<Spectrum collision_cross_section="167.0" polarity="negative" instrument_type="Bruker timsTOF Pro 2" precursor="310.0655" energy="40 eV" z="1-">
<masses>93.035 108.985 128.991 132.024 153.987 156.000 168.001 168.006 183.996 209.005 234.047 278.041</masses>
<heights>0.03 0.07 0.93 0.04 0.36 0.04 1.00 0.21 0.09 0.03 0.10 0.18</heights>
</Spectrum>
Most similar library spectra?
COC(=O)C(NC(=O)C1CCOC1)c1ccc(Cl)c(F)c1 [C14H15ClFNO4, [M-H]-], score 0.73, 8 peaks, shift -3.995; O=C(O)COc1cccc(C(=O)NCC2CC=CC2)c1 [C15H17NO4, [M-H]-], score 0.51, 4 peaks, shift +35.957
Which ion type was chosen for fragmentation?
[M-H]-
Formulas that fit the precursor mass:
C15H15ClFNO3 (+1.1 ppm), C13H11F6NO (-5.5 ppm), C13H12ClF2N5 (-6.9 ppm), C8H9F4N7O2 (-8.4 ppm); 60 CHNOPSFCl formulas within 10 ppm
Which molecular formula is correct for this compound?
C15H15ClFNO3
Top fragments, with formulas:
278.041 C14H10ClFNO2-, 168.001 C8H4ClFN-, 153.987 C7H2ClFN-, 128.991 C6H3ClF-, 108.985 C6H2Cl-
Suggested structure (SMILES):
COC(=O)C(NC(=O)C1CC=CC1)c1ccc(Cl)c(F)c1
Putative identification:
methyl 2-(4-chloro-3-fluorophenyl)-2-[(cyclopent-3-en-1-yl)formamido]acetate
